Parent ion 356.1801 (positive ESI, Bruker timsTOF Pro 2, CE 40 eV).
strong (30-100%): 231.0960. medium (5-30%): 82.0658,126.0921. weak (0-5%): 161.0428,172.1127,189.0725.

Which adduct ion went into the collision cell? [M+H]+
Which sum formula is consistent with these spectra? C20H25N3OS
Can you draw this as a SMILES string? Cc1sc(NC(=O)CCC2CCNC2)nc1-c1ccc2c(c1)CCC2
